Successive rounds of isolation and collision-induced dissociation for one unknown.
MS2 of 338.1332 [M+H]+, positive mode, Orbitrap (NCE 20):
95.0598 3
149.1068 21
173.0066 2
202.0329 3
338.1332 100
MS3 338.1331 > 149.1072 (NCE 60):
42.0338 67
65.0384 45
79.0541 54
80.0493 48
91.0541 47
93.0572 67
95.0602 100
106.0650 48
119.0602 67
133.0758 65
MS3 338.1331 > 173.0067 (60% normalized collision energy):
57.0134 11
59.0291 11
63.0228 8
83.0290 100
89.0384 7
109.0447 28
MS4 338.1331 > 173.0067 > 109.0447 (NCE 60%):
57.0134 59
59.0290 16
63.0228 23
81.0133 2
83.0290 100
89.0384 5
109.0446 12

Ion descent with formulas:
C16H21FN3O2S+ -(C7H8FNO2S)-> C9H13N2+
C16H21FN3O2S+ -(C9H15N3)-> C7H6FO2S+ -(O2S)-> C7H6F+
Proposed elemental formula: C16H20FN3O2S. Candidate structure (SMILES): Cc1cc(F)ccc1S(=O)(=O)N1CCCC(c2cnn(C)c2)C1.
